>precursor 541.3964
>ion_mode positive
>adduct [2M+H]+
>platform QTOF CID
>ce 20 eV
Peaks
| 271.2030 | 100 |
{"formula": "C14H26N2O3"}
